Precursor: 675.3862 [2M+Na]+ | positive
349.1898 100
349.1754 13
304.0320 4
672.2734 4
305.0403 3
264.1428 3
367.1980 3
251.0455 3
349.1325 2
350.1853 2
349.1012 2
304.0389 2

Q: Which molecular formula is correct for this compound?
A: C20H26N2O2
Q: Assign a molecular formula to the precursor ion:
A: C40H52N4NaO4+
Q: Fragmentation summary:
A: 349.1898 C20H26N2NaO2+
Q: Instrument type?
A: Bruker timsTOF Pro 2
Q: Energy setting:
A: stepped 20/40/60 eV
Q: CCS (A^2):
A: 274.1
